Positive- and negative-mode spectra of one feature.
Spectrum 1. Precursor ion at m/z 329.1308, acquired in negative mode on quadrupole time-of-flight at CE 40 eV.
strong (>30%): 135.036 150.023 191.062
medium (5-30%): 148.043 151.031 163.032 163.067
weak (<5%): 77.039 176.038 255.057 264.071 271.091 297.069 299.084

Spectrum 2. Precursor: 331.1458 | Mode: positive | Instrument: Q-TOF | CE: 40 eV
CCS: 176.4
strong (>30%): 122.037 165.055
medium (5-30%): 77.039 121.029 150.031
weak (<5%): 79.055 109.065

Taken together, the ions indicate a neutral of 330.1381 from 329.1308 as [M-H]-; 330.1385 from 331.1458 as [M+H]+.
1. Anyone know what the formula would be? C18H19FN2O3
2. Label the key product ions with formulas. from the [M+H]+ precursor, 165.055 C9H9O3+; 150.031 C8H6O3+; 122.037 C7H6O2+; 121.029 C7H5O2+
3. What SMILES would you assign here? COc1cccc(C(=O)Nc2ccc(F)cc2NC2CC2)c1OC
